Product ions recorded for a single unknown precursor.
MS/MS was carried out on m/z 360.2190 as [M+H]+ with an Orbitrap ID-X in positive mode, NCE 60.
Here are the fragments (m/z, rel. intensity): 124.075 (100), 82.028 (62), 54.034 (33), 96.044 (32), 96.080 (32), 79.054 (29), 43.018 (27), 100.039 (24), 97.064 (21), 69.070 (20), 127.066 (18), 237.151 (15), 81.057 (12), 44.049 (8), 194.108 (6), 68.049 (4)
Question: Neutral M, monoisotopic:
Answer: 359.2121
Question: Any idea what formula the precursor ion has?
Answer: C19H27FN5O+
Question: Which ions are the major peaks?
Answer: 124.075 C7H10NO+, 82.028 C4H4NO+, 54.034 C3H4N+
Question: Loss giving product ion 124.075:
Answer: C12H17FN4
Question: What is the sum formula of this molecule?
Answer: C19H26FN5O
Question: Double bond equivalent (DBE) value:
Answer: 9
Question: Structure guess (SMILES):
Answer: C(C)c1ncnc(N2CC3CN(Cc4ncoc4C(C)C)CC3C2)c1F
